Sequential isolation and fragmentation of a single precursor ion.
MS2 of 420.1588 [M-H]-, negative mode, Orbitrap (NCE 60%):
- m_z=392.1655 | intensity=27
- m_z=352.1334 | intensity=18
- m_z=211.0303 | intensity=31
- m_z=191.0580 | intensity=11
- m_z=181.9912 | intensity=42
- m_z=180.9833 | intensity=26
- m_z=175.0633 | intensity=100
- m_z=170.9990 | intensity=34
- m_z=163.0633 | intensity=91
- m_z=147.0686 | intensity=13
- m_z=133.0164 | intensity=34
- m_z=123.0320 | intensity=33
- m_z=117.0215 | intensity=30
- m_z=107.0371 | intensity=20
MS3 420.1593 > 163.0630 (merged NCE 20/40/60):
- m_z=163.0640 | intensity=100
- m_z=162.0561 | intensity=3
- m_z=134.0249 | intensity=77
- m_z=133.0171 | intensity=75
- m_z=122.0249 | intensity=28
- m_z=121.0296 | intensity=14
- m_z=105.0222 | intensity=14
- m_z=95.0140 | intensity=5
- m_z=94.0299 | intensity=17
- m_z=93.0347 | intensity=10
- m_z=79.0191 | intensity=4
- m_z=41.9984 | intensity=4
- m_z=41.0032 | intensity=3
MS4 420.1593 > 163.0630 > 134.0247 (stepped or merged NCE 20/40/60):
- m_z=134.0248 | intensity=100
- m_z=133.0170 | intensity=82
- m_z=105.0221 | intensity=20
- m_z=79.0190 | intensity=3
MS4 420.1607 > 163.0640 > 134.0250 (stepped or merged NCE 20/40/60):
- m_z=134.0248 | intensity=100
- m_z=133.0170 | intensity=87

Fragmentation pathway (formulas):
C20H26N3O5S- -(C11H17N2O3S)-> C9H9NO2- -(C2H5)-> C7H4NO2-
C20H26N3O5S- -(C11H17N2O3S)-> C9H9NO2- -(C2H5)-> C7H4NO2-
Molecular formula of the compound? C20H27N3O5S. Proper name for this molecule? 2-ETHYL-6-{[4-(PYRROLIDINE-1-CARBONYL)PIPERIDIN-1-YL]SULFONYL}-3,4-DIHYDRO-2H-1,4-BENZOXAZIN-3-ONE. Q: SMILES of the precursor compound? c12cc(S(=O)(=O)N3CCC(C(=O)N4CCCC4)CC3)ccc1OC(CC)C(=O)N2.
